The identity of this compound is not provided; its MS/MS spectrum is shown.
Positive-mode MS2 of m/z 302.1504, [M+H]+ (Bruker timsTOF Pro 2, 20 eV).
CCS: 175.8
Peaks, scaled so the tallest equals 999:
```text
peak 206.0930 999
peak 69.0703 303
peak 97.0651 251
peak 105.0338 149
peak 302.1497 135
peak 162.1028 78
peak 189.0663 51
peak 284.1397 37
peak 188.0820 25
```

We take [M+H]+, so the intact neutral weighs 302.1504 - 1.0073 = 301.1431 Da.
10 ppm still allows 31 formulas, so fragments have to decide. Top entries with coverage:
C9H19N9OS -0.7 ppm, 99%
C16H19N3O3 +1.6 ppm, 100%
C14H24NO4P -3.9 ppm, 100%
C9H16FN9O2 +6.7 ppm, 100%
Fragment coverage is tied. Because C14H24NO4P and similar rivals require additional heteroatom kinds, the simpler C16H19N3O3 is chosen (+1.6 ppm; RDBE 9).
Candidate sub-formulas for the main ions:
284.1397 C16H18N3O2+, loss of water (H2O)
206.0930 C10H12N3O2+, loss of C6H8O
189.0663 C10H9N2O2+, loss of C6H11NO
162.1028 C9H12N3+, loss of C7H8O3
97.0651 C6H9O+, loss of C10H11N3O2
69.0703 C5H9+, loss of C11H11N3O3
Fragment-to-structure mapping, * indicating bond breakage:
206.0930 *NCCOc1nnc(-c2ccccc2)o1
189.0663 *CCOc1nnc(-c2ccccc2)o1
97.0651 *C(=O)C1CCCC1
69.0703 *C1CCCC1
These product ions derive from O=C(NCCOc1nnc(-c2ccccc2)o1)C1CCCC1, molecular formula C16H19N3O3.
